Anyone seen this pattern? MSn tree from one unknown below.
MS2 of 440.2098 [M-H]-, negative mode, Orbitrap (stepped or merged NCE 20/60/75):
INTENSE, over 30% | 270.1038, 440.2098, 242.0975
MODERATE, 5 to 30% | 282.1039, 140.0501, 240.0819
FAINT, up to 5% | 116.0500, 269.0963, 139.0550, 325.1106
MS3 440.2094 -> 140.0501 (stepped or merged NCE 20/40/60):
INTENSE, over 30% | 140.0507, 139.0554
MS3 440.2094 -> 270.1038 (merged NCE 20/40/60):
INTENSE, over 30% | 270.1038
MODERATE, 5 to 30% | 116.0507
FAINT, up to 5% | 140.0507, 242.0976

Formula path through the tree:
C26H26N5O2- -(C8H14N2O2)-> C18H12N3-
FORMULA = C26H27N5O2
SMILES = O=C(NCCCN1CCOCC1)c1cc(-c2ccccc2)nc2n[nH]c(-c3ccccc3)c12
NAME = N-[3-(MORPHOLIN-4-YL)PROPYL]-3,6-DIPHENYL-2H-PYRAZOLO[3,4-B]PYRIDINE-4-CARBOXAMIDE
